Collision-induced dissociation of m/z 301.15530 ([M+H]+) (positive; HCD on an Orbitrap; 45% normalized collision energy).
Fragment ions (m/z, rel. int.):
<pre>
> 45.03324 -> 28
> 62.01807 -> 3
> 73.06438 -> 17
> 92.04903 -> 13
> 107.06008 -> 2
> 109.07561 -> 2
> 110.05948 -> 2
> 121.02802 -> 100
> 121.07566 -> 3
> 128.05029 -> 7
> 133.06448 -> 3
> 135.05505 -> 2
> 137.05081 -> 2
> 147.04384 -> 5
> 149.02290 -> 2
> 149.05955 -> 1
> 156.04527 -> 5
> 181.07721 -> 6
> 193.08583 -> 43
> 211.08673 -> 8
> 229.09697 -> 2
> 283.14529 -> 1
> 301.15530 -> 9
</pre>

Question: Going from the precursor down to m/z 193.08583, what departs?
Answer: C6H8N2
Question: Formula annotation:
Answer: C17H20N2O3
Question: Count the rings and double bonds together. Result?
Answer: 9
Question: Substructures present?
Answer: amide, benzene ring, pyridine
Question: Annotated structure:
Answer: CCOCCOc1ccc(C(=O)NCc2cccnc2)cc1
Question: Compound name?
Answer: 4-(2-ethoxyethoxy)-N-(pyridin-3-ylmethyl)benzamide
